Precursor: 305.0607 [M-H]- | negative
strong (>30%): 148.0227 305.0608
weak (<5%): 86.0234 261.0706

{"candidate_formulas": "C14H14N2O4S (+1.8 ppm), C7H11F5N6S (-2.1 ppm), C12H16FO6P (+3.7 ppm), C11H12F2N2O6 (+5.3 ppm); 70 CHNOPSFCl formulas within 10 ppm", "formula": "C14H14N2O4S", "groups": "carboxylic acid; amide; morpholine; thiophene", "smiles": "O=C(O)C1CN(C(=O)c2sccc2-n2cccc2)CCO1", "name": "4-[3-(1H-pyrrol-1-yl)thiophene-2-carbonyl]morpholine-2-carboxylic acid", "instrument": "Bruker timsTOF Pro 2", "collision_energy": "20 eV", "ccs": "176.3"}
